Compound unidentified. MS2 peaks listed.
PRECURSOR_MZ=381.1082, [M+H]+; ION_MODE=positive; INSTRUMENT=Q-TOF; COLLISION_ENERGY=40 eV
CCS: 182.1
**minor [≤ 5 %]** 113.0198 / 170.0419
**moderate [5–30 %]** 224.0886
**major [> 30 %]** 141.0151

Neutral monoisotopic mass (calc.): 380.1006. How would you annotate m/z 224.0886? C12H12F2NO+. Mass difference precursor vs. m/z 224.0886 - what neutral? C6H7NO2S. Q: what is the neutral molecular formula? C18H18F2N2O3S. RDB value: 10. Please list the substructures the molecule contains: amide, sulfonamide, benzene ring, piperidine, aryl fluoride. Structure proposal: O=C(c1ccc(F)cc1F)N1CCC(NS(=O)(=O)c2ccccc2)CC1.
